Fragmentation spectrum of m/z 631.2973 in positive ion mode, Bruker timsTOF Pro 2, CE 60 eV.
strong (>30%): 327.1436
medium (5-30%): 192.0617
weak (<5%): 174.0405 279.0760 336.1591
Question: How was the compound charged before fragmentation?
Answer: [2M+Na]+
Question: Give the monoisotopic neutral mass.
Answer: 304.1535
Question: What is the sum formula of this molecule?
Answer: C15H20N4O3
